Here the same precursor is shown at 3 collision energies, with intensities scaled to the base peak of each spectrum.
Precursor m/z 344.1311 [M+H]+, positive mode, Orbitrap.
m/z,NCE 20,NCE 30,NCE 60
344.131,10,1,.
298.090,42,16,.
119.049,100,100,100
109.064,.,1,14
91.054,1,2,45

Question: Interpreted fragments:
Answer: 298.090 C17H16NO2S+; 119.049 C8H7O+; 91.054 C7H7+
Question: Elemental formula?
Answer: C19H21NO3S
Question: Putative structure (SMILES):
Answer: CCOC(=O)c1c(NC(=O)c2cccc(C)c2)sc2c1CCCC2
